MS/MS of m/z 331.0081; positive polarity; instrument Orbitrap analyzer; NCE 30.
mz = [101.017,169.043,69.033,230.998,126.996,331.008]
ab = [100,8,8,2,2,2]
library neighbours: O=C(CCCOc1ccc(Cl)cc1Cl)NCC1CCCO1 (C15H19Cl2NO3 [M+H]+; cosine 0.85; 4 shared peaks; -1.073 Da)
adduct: [M+H]+
formula: C13H12Cl2N2O2S
groups: amide, benzene ring, thiazole, aryl chloride
name: 4-(2,4-dichlorophenoxy)-N-(1,3-thiazol-2-yl)butanamide
smiles: c1(NC(=O)CCCOc2ccc(Cl)cc2Cl)nccs1
